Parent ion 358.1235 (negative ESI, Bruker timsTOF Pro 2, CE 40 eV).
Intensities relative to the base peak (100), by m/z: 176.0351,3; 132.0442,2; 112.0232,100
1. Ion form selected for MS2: [M-H]-
2. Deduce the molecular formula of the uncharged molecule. C18H21N3O3S
3. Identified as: 2-ethyl-N-[4-methyl-3-(morpholine-4-carbonyl)phenyl]-1,3-thiazole-5-carboxamide
4. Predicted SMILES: CCc1ncc(C(=O)Nc2ccc(C)c(C(=O)N3CCOCC3)c2)s1
